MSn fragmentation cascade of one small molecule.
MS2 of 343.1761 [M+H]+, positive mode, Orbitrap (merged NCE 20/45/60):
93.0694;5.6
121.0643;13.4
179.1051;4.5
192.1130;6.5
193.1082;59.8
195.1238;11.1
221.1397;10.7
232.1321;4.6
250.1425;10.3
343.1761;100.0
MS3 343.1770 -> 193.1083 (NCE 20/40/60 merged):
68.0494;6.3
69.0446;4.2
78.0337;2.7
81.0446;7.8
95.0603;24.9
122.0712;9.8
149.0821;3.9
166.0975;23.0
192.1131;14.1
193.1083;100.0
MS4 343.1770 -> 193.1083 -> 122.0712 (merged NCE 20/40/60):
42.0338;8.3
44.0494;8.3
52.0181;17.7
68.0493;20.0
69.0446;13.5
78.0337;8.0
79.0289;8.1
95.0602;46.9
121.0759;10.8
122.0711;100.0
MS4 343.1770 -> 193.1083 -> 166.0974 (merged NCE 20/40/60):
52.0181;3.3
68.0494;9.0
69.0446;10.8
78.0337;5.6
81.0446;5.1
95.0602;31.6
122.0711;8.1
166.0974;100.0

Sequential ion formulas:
C18H23N4O3+ -(C9H10O2)-> C9H13N4O+ -(C3H5NO)-> C6H8N3+
C18H23N4O3+ -(C9H10O2)-> C9H13N4O+ -(CHN)-> C8H12N3O+
Formula: C18H22N4O3
Smiles: CC(Oc1ccccc1)C(=O)NCc1nccc(N2CCOCC2)n1
